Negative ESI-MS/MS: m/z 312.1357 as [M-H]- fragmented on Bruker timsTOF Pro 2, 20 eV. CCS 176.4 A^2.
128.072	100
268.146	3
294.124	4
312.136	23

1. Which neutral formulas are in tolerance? C17H19N3O3 (+1.1 ppm), C14H20FN3O4 (-2.6 ppm), C9H23N5O5S (+3.2 ppm), C13H25ClFNO4 (-8.4 ppm); 35 CHNOPSFCl formulas within 10 ppm
2. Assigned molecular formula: C17H19N3O3
3. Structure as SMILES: O=C(O)C1CCCCN1C(=O)Cc1cnn(-c2ccccc2)c1
